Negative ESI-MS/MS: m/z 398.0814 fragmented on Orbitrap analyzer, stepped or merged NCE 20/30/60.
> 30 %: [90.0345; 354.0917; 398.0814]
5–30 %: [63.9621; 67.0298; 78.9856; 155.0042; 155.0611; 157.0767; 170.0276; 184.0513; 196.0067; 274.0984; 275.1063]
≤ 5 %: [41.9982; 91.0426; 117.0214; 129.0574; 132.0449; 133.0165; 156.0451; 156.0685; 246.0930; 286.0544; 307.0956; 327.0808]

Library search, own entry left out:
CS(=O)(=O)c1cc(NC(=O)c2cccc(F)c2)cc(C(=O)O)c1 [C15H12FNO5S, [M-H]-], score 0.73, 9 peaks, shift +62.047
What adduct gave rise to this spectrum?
[M-H]-
Monoisotopic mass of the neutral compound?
399.0889
Possible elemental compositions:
C19H17N3O5S (-0.5 ppm), C18H23FNO2PS2 (-1.3 ppm), C11H16ClF6N5O2 (-2.5 ppm), C12H14F5N7OS (-3.5 ppm), C20H13N7OS (-3.9 ppm); 92 CHNOPSFCl formulas within 5 ppm
What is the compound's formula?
C19H17N3O5S
Annotated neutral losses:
CO2 (carbon dioxide) to 354.0917
Are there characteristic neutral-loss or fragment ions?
41.9982 = cyanate
Which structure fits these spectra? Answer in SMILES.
c1cc(C(=O)Nc2cc(C(=O)O)cc(S(C)(=O)=O)c2)ccc1Cn1cccn1
